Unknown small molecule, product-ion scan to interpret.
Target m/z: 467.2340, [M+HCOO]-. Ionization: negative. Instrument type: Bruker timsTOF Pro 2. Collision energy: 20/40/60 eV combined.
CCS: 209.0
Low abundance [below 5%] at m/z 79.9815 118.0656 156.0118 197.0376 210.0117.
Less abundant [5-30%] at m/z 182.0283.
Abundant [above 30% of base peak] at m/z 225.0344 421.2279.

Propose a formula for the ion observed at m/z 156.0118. C6H6NO2S-
Loss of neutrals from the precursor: CH2O2 (formic acid from the adduct) to 421.2279
Give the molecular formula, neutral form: C21H34N4O3S
Best-matching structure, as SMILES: CC(NC(=O)N1CCCN(CC2CCCCC2)CC1)c1cccc(S(N)(=O)=O)c1
